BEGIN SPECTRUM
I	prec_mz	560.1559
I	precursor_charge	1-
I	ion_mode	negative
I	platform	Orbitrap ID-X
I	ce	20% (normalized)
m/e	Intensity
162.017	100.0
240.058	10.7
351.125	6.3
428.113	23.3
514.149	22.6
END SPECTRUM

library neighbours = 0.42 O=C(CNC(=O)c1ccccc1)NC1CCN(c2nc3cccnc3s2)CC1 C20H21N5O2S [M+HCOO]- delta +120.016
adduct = [M+HCOO]-
neutral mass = 515.1587
candidate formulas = C19H23F2N7O8 (+0.2 ppm), C16H32F2NO13P (-0.5 ppm), C19H31F2N3O7S2 (+1.1 ppm), C27H25ClF3N3O2 (-2.0 ppm), C18H34F4NO5PS2 (+4.8 ppm); 204 CHNOPSFCl formulas within 5 ppm
formula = C27H25ClF3N3O2
fragments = 514.149 C27H24ClF3N3O2-, 351.125 C21H20ClN2O-, 162.017 C6H3F3NO-
class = Stilbenes
smiles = N#Cc1cccc(C(Cc2ccc(Cl)cc2)C(C)NC(=O)C(C)(C)Oc2ccc(C(F)(F)F)cn2)c1
